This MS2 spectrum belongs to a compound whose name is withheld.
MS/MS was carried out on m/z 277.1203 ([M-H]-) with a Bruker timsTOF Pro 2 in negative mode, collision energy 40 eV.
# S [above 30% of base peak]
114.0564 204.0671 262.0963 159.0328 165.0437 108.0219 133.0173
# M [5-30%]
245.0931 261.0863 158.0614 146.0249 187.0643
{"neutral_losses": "CH3 (a methyl radical) to 262.0963, CH4O (methanol) to 245.0931", "formula": "C14H18N2O4", "smiles": "CNC(=O)C1CCCN1C(=O)c1cc(OC)ccc1O", "name": "1-(2-hydroxy-5-methoxybenzoyl)-N-methylpyrrolidine-2-carboxamide"}
